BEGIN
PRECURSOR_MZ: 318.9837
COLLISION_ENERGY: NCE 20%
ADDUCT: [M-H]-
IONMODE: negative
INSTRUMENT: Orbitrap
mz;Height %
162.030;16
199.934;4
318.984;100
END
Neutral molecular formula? C12H9BrN4O2. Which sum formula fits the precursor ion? C12H8BrN4O2-. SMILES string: O=C(NNC(=O)c1cncc(Br)c1)c1cccnc1.
